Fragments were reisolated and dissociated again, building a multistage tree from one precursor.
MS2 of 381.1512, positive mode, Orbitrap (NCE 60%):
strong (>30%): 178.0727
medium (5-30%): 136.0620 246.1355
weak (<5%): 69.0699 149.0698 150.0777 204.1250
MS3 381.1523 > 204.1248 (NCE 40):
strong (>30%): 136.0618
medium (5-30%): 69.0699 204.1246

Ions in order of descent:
C15H21N6O6+ -(C5H7NO6)-> C10H14N5+
- What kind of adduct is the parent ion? [M+H]+
- MolecularFormula: C15H20N6O6
- Structure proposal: O=[N+]([O-])OCC1OC(n2cnc3c(NC4CCCC4)ncnc32)C(O)C1O
- Title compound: Trabodenoson
